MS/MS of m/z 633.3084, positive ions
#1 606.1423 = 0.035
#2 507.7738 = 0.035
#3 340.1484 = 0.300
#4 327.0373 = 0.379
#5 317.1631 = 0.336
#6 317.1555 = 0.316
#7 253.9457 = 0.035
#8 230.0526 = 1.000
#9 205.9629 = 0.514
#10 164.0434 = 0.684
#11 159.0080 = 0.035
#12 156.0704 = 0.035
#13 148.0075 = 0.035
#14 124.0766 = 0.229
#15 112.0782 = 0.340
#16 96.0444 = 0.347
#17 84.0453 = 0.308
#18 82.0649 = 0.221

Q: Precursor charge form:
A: [2M+H]+
Q: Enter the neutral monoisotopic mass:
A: 316.1511
Q: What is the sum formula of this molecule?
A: C14H19F3N4O
Q: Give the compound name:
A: (5R,6S)-6-tert-butyl-5-{[4-(trifluoromethyl)pyrimidin-2-yl]amino}piperidin-2-one
Q: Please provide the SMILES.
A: CC(C)(C)C1NC(=O)CCC1Nc1nccc(C(F)(F)F)n1
Q: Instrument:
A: Bruker timsTOF Pro 2
Q: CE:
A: 60 eV
Q: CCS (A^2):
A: 239.6
